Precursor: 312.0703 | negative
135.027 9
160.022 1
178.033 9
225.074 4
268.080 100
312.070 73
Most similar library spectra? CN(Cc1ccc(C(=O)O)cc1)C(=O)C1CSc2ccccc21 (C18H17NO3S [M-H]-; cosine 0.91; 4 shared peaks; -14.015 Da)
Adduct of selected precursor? [M-H]-
Provide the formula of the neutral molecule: C17H15NO3S
Q: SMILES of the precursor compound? O=C(O)c1ccc(CNC(=O)C2CSc3ccccc32)cc1
What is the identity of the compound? 4-{[(2,3-dihydro-1-benzothiophen-3-yl)formamido]methyl}benzoic acid
Instrument: Bruker timsTOF Pro 2
CE: 20 eV
Collision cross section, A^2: 184.2
